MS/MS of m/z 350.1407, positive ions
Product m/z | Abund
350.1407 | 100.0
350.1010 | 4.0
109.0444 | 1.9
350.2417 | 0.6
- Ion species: [M+H]+
- Anyone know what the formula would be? C19H16FN5O
- What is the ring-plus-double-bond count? 14
- Groups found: lactam; benzene ring; pyrimidine; aryl fluoride
- Proper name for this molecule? 8-[(2-FLUOROPHENYL)METHYL]-4-METHYL-2-(PYRAZIN-2-YL)-5H,6H,7H,8H-PYRIDO[2,3-D]PYRIMIDIN-7-ONE
- Structure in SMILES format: Cc1nc(-c2cnccn2)nc2c1CCC(=O)N2Cc1ccccc1F
- MS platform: Orbitrap ID-X
- Energy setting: NCE 20
